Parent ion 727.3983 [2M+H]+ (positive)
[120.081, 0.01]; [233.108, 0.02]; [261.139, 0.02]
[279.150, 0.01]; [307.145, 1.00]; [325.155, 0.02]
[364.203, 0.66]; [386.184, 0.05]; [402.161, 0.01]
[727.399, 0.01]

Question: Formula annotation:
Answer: C22H25N3O2
Question: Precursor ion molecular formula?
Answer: C44H51N6O4+
Question: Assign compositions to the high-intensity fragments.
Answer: 364.203 C22H26N3O2+; 307.145 C19H19N2O2+
Question: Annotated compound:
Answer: N-cyclopropyl-4-methyl-3-{[1-(4-methylphenyl)-2-oxopyrrolidin-3-yl]amino}benzamide
Question: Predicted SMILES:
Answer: Cc1ccc(N2CCC(Nc3cc(C(=O)NC4CC4)ccc3C)C2=O)cc1
Question: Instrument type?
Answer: Bruker timsTOF Pro 2
Question: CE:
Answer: stepped 20/40/60 eV
Question: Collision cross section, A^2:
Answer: 273.3
